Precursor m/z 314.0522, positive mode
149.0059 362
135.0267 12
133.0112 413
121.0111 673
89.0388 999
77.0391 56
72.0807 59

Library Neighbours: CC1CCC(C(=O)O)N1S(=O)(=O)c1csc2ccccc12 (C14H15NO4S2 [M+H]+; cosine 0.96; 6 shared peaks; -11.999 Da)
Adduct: [M+H]+
Neutral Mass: 313.0442
Formula: C13H15NO4S2
Smiles: c1(S(=O)(=O)N(CC)C(C)C(=O)O)csc2ccccc12
Instrument: Bruker timsTOF Pro 2
Collision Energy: 60 eV
